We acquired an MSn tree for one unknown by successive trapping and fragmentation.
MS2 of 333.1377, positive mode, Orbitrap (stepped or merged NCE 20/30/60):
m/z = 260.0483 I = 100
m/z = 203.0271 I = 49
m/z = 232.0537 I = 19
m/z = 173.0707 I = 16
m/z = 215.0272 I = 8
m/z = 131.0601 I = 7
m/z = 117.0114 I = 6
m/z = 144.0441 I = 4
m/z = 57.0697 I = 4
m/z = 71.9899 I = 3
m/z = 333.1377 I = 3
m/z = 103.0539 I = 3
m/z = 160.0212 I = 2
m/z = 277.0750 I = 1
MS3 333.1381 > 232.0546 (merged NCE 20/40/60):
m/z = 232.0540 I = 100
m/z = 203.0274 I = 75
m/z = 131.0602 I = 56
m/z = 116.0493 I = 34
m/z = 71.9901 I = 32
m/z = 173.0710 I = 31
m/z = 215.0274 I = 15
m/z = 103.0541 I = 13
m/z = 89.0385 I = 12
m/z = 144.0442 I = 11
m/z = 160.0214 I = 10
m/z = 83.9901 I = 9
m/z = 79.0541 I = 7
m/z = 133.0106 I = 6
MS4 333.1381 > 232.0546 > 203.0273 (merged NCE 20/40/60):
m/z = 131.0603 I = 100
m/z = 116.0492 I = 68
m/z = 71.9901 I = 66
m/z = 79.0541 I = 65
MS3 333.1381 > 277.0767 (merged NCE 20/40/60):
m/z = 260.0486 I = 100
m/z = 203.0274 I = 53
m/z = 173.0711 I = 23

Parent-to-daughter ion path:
C16H21N4O2S+ -(C5H11NO)-> C11H10N3OS+ -(CH3N)-> C10H7N2OS+
C16H21N4O2S+ -(C4H8)-> C12H13N4O2S+
Which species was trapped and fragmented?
[M+H]+
Neutral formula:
C16H20N4O2S
Structure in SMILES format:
CC(C)(C)NC(=O)CSc1nc(=O)c(-c2ccccc2)c(N)[nH]1
